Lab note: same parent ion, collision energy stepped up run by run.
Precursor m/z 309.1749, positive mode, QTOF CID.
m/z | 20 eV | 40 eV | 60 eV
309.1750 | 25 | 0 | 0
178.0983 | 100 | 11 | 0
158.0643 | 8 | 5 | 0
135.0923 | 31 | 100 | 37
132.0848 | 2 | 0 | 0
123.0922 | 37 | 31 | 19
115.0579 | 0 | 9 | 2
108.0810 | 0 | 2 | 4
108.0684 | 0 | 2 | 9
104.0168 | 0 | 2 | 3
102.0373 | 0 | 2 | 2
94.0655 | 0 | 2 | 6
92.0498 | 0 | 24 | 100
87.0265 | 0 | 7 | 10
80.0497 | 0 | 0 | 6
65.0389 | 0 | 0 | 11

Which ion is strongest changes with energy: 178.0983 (C9H12N3O+) at the low end, 92.0498 (C6H6N+) at the high end.
ADDUCT: [M+H]+
FRAGMENTS: 178.0983 C9H12N3O+; 135.0923 C8H11N2+; 123.0922 C7H11N2+; 92.0498 C6H6N+; 87.0265 C4H7S+; 65.0389 C5H5+
FORMULA: C15H24N4OS
SMILES: CC1SCCN(C(=O)NCc2cccnc2N(C)C)C1C
